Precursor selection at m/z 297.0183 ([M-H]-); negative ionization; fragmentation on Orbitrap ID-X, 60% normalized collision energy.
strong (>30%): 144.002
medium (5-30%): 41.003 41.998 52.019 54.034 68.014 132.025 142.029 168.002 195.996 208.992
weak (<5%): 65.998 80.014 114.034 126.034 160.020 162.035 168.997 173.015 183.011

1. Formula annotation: C11H8ClFN4O3
2. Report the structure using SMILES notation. O=C(O)Cn1cc(C(=O)Nc2ccc(Cl)c(F)c2)nn1
